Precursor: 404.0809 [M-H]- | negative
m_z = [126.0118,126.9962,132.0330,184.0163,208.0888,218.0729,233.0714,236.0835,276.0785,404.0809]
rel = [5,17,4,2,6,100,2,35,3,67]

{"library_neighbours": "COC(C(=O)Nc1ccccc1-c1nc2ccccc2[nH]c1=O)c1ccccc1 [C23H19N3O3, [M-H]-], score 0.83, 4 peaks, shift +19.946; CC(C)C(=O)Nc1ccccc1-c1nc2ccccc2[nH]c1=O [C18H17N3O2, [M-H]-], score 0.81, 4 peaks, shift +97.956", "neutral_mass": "405.0880", "formula": "C22H16ClN3O3", "fragments": "236.0835 C14H10N3O-, 218.0729 C14H8N3-, 126.9962 C6H4ClO-", "groups": "amide; benzene ring; aryl chloride", "smiles": "O=C(COc1ccccc1Cl)Nc1ccccc1-c1nc2ccccc2[nH]c1=O", "instrument": "Bruker timsTOF Pro 2", "collision_energy": "stepped 20/40/60 eV", "ccs": "193.2"}
